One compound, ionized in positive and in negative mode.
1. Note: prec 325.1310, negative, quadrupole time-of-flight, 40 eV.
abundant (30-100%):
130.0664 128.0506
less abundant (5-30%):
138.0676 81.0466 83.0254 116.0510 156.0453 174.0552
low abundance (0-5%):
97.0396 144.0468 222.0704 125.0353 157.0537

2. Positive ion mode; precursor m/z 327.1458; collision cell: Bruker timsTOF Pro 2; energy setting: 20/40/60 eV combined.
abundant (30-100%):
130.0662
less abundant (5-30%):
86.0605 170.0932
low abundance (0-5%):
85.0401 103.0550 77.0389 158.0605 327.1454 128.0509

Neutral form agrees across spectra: 326.1383 from 325.1310 as [M-H]-; 326.1385 from 327.1458 as [M+H]+.
FORMULA: C17H18N4O3
FRAGMENTS: from the [M+H]+ precursor, 170.0932 C7H12N3O2+, 130.0662 C9H8N+, 86.0605 C4H8NO+, 85.0401 C3H5N2O+
SMILES: Cc1nnc(C2COCCN2C(=O)Cc2c[nH]c3ccccc23)o1
